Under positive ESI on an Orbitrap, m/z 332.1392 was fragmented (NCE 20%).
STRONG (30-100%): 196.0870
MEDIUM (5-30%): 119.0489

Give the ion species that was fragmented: [M+H]+. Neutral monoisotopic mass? 331.1321. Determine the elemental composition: C20H17N3O2. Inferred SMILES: Cc1cccc(C(=O)N(C(=O)c2cccc(C)c2)c2ncccn2)c1.
